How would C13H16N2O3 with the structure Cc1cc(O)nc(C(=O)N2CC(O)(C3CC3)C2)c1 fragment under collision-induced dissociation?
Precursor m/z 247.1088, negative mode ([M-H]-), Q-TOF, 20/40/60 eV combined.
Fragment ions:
107.038 ... 4
108.046 ... 100
122.061 ... 7
123.032 ... 6
138.056 ... 14
146.048 ... 6
150.056 ... 11
162.045 ... 6
163.052 ... 6
179.082 ... 11
232.085 ... 43
247.109 ... 80
Ion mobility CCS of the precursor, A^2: 159.0
